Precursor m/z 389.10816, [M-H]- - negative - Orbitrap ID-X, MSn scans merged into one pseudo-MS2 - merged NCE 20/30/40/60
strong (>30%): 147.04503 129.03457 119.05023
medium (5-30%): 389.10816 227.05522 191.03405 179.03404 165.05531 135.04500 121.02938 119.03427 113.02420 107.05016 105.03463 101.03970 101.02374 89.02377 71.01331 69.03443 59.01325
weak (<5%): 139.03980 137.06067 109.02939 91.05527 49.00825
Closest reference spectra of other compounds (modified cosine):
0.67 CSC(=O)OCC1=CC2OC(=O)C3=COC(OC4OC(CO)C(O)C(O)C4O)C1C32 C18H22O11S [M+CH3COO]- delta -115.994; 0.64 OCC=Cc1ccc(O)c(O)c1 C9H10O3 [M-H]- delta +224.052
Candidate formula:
C16H22O11
Diagnostic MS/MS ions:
59.01325 = acetate or sugar cross-ring ion
To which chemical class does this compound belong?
Lipids and lipid-like molecules / Prenol lipids
Molecule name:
Monotropein
Structure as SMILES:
O=C(O)C1=COC(OC2OC(CO)C(O)C(O)C2O)C2C1C=CC2(O)CO
